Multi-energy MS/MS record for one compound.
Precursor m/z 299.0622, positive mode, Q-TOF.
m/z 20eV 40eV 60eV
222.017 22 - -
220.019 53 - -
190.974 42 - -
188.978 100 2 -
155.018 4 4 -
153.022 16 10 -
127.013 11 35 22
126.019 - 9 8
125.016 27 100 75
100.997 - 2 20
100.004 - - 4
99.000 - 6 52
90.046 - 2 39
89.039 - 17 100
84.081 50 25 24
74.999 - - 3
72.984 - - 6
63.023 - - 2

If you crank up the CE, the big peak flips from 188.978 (C7H6ClO2S+) to 89.039 (C7H5+).
ADDUCT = [M+H]+
FRAGMENTS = 220.019 C8H11ClNO2S+; 188.978 C7H6ClO2S+; 125.016 C7H6Cl+; 90.046 C7H6+; 89.039 C7H5+; 84.081 C5H10N+
FORMULA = C13H15ClN2O2S
SMILES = Cc1ccc(Cl)c(S(=O)(=O)N(C)C2(C#N)CCC2)c1
NAME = 2-chloro-N-(1-cyanocyclobutyl)-N,5-dimethylbenzene-1-sulfonamide
